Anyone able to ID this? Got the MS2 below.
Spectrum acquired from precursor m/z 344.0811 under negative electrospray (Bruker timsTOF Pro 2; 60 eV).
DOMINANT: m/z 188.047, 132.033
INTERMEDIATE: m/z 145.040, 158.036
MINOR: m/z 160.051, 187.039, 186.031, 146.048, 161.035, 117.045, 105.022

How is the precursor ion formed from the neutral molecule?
[M-H]-
Deduce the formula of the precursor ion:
C17H15ClN3O3-
Which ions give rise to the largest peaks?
188.047 C9H6N3O2-; 160.051 C8H6N3O-; 158.036 C8H4N3O-; 145.040 C8H5N2O-
So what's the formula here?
C17H16ClN3O3
Total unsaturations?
11
Predicted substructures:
amide, methoxy, benzene ring, imidazole, aryl chloride
Structure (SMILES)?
COC(CNC(=O)c1ccc2[nH]c(=O)[nH]c2c1)c1cccc(Cl)c1
